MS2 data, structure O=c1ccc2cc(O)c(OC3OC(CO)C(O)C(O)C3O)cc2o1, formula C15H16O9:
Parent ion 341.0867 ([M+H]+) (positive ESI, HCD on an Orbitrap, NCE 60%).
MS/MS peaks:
mz,intensity
179.0339,100
123.0438,43
133.0281,35
151.0388,14
135.0440,6
